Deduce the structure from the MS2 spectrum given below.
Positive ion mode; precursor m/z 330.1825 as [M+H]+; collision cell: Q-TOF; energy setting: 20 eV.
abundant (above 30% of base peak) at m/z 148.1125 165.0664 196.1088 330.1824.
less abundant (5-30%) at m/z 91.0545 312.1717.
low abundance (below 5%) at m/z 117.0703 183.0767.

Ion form [M+H]+; neutral M computed as 330.1825 - 1.0073 = 329.1752.
Candidate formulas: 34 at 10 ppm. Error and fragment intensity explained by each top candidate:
C15H24FN3O4 +0.4 ppm, 93%
C18H23N3O3 +3.9 ppm, 100%
C15H27N3O3S -6.3 ppm, 93%
C12H24N7O2P +7.0 ppm, 91%
C18H23N3O3 explains the most fragment signal, so it is taken as the formula (+3.9 ppm, 9 rings plus double bonds).
The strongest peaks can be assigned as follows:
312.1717 C18H22N3O2+, loss of water (H2O)
196.1088 C9H14N3O2+, loss of C9H10O
165.0664 C8H9N2O2+, loss of C10H15NO
148.1125 C10H14N+, loss of C8H10N2O3
91.0545 C7H7+, loss of C11H17N3O3; benzyl/tropylium
Structural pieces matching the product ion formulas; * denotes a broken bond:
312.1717 *CC(Cc1ccccc1)N(C)C(=O)c1nn2c(c1C)OCCC2
196.1088 *N(C)C(=O)c1nn2c(c1C)OCCC2
165.0664 *C(=O)c1nn2c(c1C)OCCC2
148.1125 *CC(Cc1ccccc1)N(*)C
We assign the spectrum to N-(1-hydroxy-3-phenylpropan-2-yl)-N,3-dimethyl-5H,6H,7H-pyrazolo[3,2-b][1,3]oxazine-2-carboxamide, formula C18H23N3O3, SMILES Cc1c(C(=O)N(C)C(CO)Cc2ccccc2)nn2c1OCCC2.
